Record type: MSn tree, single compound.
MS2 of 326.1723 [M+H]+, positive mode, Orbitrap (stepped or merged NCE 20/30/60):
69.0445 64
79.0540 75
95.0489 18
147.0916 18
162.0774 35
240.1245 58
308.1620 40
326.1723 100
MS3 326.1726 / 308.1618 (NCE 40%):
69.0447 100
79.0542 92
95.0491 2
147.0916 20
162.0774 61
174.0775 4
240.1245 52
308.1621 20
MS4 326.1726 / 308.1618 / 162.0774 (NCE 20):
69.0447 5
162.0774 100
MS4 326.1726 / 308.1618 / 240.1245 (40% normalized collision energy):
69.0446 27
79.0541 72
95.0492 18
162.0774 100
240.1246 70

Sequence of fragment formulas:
C16H20N7O+, minus H2O gives C16H18N7+, minus C9H10N2 gives C7H8N5+
C16H20N7O+, minus H2O gives C16H18N7+, minus C3H4N2 gives C13H14N5+
Question: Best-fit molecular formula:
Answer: C16H19N7O
Question: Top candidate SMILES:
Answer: OC1CC(Cn2cccn2)CC1Nc1nccc(-n2ccnc2)n1
